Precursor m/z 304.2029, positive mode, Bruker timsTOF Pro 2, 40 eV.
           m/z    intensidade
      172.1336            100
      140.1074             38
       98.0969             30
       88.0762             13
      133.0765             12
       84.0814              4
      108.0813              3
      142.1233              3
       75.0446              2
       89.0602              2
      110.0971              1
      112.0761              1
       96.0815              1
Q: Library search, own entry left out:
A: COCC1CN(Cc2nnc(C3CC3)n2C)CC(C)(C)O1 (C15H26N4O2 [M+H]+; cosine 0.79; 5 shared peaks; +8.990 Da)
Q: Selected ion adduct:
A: [M+H]+
Q: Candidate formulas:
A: C10H25N9S (+0.9 ppm), C16H30ClNO2 (-2.9 ppm), C17H25N3O2 (+3.1 ppm), C10H22FN9O (+8.2 ppm), C14H26F5N (-9.6 ppm); 11 CHNOPSFCl formulas within 10 ppm
Q: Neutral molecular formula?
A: C17H25N3O2
Q: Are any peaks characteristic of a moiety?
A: 84.0814 = tetrahydropyridinium (piperidine type)
Q: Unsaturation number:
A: 7
Q: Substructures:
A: methoxy, tertiary amine, benzene ring, piperidine, imidazole
Q: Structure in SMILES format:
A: COC(CN1CCCCC1c1nc2ccccc2n1C)OC
